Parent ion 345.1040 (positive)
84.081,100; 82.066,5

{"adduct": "[M+H]+", "candidate_formulas": "C15H21ClN2O3S (+1.7 ppm), C11H19F2N2O6P (+5.4 ppm), C13H20F3O5P (-9.7 ppm), C26H13F (-9.9 ppm); 96 CHNOPSFCl formulas within 10 ppm", "formula": "C15H21ClN2O3S", "precursor_ion": "C15H22ClN2O3S+", "smiles": "CCS(=O)(=O)c1cc(Cl)cc(CNC(=O)C2CCCN2C)c1", "instrument": "Bruker timsTOF Pro 2", "collision_energy": "40 eV", "ccs": "181.3"}
